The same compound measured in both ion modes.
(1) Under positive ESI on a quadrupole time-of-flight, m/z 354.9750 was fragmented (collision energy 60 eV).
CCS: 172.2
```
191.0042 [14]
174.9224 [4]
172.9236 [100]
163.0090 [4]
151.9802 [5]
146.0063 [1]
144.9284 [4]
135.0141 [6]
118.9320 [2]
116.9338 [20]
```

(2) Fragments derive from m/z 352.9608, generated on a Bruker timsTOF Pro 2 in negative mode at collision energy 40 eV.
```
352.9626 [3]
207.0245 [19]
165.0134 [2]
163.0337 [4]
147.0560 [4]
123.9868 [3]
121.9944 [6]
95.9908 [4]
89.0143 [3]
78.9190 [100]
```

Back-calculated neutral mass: 353.9677 from 354.9750 as [M+H]+; 353.9681 from 352.9608 as [M-H]-.
Q: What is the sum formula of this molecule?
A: C13H11BrN2O3S
Q: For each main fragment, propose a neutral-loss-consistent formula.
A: from the [M-H]- precursor, 207.0245 C9H7N2O2S-, 163.0337 C8H7N2S-, 121.9944 C5H2N2S-, 95.9908 C4H2NS-, 78.9190 Br-
Q: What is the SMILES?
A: O=C(Nc1sccc1C(=O)NC1CC1)c1ccc(Br)o1
Q: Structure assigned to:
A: 5-bromo-N-[3-(cyclopropylcarbamoyl)thiophen-2-yl]furan-2-carboxamide
